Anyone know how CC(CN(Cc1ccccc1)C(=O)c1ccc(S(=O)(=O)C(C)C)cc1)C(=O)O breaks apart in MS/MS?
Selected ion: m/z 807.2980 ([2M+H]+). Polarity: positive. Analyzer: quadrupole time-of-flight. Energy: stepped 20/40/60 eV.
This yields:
91.055: 0.52 "C7H7+"; 211.043: 0.03 "C10H11O3S+"; 296.096: 0.08 "C14H18NO4S+"; 386.142: 0.11 "C21H24NO4S+"; 404.153: 1.00 "C21H26NO5S+"
